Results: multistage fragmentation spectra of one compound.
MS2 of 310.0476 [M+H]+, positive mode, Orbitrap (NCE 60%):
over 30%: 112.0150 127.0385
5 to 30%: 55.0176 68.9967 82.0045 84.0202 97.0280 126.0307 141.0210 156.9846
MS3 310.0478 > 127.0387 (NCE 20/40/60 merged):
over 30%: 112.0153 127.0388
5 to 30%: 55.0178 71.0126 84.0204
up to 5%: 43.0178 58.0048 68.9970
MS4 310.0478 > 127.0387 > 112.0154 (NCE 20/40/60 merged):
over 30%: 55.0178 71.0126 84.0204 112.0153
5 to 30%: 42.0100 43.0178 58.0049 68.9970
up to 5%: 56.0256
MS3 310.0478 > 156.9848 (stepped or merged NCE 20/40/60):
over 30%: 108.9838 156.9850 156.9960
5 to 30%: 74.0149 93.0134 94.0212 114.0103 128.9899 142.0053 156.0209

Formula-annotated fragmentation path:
C14H13ClNO5+ -(C8H6ClNO2)-> C6H7O3+ -(CH3)-> C5H4O3+
Q: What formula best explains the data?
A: C14H12ClNO5
Q: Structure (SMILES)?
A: COc1ccc(NC(=O)c2cc(=O)c(OC)co2)cc1Cl
